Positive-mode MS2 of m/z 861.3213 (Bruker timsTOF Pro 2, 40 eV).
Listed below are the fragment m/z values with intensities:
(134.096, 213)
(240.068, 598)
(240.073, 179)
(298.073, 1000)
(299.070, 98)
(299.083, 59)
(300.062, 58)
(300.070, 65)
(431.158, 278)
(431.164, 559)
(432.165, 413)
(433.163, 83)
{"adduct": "[2M+H]+", "neutral_mass": "430.1562", "formula": "C22H26N2O5S", "smiles": "CCN(CC)S(=O)(=O)c1ccc(C(=O)OCC(=O)N2CCCc3ccccc32)cc1"}
